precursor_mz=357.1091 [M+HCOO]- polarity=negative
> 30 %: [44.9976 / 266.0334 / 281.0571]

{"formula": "C17H16N2O4", "fragments": "281.0571 C15H9N2O4-", "groups": "amide, methoxy, benzene ring", "smiles": "COc1ccc(-c2nc3ccc(NC(C)=O)cc3o2)cc1OC", "instrument": "Orbitrap ID-X", "collision_energy": "NCE 60"}
